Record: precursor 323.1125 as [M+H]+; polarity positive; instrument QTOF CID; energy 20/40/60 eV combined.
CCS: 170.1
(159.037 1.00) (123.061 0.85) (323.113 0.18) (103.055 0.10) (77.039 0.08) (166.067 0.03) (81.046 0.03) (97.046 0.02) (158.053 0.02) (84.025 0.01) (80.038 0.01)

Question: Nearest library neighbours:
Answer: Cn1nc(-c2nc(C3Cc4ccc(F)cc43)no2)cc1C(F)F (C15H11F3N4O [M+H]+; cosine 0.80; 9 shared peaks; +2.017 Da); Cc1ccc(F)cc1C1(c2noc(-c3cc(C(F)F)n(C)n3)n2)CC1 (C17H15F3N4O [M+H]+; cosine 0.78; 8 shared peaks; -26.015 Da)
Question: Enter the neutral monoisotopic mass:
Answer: 322.1041
Question: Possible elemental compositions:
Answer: C14H20F2O4S (+0.6 ppm), C7H20F2N6O2S2 (-1.5 ppm), C15H13F3N4O (+3.3 ppm), C18H12F2N4 (+6.9 ppm), C12H19F5O2S (+8.2 ppm); 63 CHNOPSFCl formulas within 10 ppm
Question: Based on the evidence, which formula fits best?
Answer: C15H13F3N4O
Question: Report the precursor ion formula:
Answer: C15H14F3N4O+
Question: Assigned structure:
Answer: Cc1cccc(Cc2noc(-c3cc(C(F)F)n(C)n3)n2)c1F
